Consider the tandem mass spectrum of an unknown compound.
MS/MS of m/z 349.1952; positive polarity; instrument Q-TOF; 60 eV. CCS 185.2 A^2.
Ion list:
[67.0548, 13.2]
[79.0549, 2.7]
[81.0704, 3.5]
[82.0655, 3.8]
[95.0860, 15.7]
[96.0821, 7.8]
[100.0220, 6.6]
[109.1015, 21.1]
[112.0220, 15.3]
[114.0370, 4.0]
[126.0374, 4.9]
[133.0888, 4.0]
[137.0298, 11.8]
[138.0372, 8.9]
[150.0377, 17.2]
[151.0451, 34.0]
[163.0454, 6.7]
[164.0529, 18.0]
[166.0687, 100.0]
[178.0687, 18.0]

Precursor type [M+H]+; M(neutral) = 349.1952 - 1.0073 = 348.1879 Da.
Taking C19H28N2O2S from the 43 candidates at 10 ppm (+2.2 ppm error, RDBE 7).
Which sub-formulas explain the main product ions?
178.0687 C10H12NS+, loss of C9H17NO2
166.0687 C9H12NS+, loss of C10H17NO2
164.0529 C9H10NS+, loss of C10H19NO2
151.0451 C8H9NS+, loss of C11H20NO2
109.1015 C8H13+, loss of C11H16N2O2S
Fragmentation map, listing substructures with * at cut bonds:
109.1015 *CC1CC2CCC1C2
The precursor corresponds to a C19H28N2O2S species with structure Cc1csc(CC2(O)CCN(C(=O)CC3CC4CCC3C4)CC2)n1.
